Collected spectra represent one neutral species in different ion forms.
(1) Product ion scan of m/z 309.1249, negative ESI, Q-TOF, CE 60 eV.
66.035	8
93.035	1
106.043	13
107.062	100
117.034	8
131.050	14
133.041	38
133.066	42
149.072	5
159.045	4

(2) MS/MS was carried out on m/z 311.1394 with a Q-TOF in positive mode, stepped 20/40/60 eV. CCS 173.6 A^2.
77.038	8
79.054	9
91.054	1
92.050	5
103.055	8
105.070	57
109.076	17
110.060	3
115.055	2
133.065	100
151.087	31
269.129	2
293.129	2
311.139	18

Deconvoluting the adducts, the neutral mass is 310.1322 from 309.1249 as [M-H]-; 310.1321 from 311.1394 as [M+H]+.
Q: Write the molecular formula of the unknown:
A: C18H18N2O3
Q: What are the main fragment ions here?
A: from the [M+H]+ precursor, 151.087 C8H11N2O+; 133.065 C9H9O+; 109.076 C6H9N2+; 105.070 C8H9+; 79.054 C6H7+
Q: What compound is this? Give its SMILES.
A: c12ccccc1OCCC2C(=O)Nc1cccc(NC(C)=O)c1
